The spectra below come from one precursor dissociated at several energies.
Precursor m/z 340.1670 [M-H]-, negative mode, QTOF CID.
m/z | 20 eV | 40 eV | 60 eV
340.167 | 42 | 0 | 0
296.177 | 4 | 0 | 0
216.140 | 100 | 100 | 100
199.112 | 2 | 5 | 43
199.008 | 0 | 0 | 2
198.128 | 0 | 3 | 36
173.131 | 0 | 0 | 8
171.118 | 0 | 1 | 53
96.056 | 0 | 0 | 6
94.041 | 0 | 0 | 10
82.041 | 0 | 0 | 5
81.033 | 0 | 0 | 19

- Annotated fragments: 216.140 C14H18NO-, 199.112 C14H15O-, 198.128 C14H16N-, 171.118 C13H15-, 81.033 C5H5O-
- Provide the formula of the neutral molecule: C19H23N3O3
- Can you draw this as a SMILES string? CC1(C)CCC(CC(=O)Nc2ccn(CC(=O)O)n2)c2ccccc21
